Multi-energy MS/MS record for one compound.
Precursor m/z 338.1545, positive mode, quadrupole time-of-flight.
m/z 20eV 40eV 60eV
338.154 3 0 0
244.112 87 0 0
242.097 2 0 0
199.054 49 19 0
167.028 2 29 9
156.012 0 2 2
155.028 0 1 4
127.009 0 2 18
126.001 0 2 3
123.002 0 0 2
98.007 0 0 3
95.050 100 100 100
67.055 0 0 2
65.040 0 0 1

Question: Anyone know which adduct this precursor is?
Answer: [M+H]+
Question: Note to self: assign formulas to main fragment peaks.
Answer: 244.112 C10H18N3O2S+; 167.028 C7H7N2OS+; 127.009 C5H5NOS+; 95.050 C6H7O+
Question: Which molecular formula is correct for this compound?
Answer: C16H23N3O3S
Question: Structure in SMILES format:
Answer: COCc1nc(C(=O)N(CCN(C)C)Cc2ccc(C)o2)cs1
Question: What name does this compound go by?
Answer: N-[2-(dimethylamino)ethyl]-2-(methoxymethyl)-N-[(5-methylfuran-2-yl)methyl]-1,3-thiazole-4-carboxamide
